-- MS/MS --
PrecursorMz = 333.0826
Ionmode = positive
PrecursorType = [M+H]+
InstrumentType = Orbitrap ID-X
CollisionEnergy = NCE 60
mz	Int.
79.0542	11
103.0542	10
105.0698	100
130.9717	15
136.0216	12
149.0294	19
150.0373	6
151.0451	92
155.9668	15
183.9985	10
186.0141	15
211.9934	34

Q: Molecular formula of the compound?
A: C17H17ClN2OS
Q: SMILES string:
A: CCn1c(C(=O)NCCc2ccccc2)cc2sc(Cl)cc21
Q: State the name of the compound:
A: 2-chloro-4-ethyl-N-(2-phenylethyl)-4H-thieno[3,2-b]pyrrole-5-carboxamide
